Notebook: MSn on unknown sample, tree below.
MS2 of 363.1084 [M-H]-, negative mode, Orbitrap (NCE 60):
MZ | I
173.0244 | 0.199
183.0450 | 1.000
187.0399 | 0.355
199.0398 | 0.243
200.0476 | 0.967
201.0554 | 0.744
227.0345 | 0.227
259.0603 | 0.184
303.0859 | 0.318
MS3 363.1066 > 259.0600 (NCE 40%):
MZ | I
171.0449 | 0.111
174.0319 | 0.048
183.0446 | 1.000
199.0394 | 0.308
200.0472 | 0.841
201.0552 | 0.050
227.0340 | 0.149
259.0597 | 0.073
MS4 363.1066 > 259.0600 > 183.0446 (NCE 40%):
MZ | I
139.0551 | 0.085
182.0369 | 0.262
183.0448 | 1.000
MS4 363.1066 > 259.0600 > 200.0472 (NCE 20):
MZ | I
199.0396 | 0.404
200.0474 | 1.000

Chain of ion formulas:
C18H19O8- -(C4H8O3)-> C14H11O5- -(C2H4O3)-> C12H7O2-
C18H19O8- -(C4H8O3)-> C14H11O5- -(C2H3O2)-> C12H8O3-
What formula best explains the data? C18H20O8. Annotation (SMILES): COC(=O)CC1CC2(C(=O)c3c(O)cccc3C2(O)C(=O)OC)C(C)O1.
